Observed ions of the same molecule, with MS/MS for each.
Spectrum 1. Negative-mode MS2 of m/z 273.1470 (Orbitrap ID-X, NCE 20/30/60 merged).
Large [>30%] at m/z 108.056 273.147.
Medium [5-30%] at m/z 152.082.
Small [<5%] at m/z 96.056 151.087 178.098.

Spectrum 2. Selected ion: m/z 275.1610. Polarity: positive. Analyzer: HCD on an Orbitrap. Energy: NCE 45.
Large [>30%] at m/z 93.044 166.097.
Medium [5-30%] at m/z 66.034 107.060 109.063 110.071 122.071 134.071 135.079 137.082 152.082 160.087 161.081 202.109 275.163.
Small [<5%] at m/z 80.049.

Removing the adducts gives 274.1543 from 273.1470 as [M-H]-; 274.1537 from 275.1610 as [M+H]+.
Formula: C13H18N6O
Fragments: from the [M-H]- precursor, 152.082 C7H10N3O-, 151.087 C8H11N2O-, 108.056 C5H6N3-, 96.056 C4H6N3-
Smiles: COCc1nc(C)cc(N2CC(c3n[nH]c(C)n3)C2)n1
